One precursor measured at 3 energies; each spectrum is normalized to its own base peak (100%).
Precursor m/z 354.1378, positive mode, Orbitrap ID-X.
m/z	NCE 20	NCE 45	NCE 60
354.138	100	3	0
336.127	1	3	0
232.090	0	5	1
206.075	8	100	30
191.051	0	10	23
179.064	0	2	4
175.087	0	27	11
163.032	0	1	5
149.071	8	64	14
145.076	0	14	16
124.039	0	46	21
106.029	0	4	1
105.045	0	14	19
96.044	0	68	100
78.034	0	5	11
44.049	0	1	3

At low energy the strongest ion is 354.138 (C18H20N5OS+), but at high energy 96.044 (C5H6NO+) outgrows it.
In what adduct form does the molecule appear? [M+H]+
Which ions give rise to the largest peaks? 206.075 C10H12N3S+; 191.051 C9H9N3S+; 175.087 C10H11N2O+; 149.071 C8H9N2O+; 145.076 C9H9N2+; 105.045 C6H5N2+; 96.044 C5H6NO+; 78.034 C5H4N+
Formula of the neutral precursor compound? C18H19N5OS
Q: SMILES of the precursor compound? CCc1cc2c(N3CCN(C(=O)c4ccccn4)CC3)ncnc2s1
Structure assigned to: 1-{6-ethylthieno[2,3-d]pyrimidin-4-yl}-4-(pyridine-2-carbonyl)piperazine
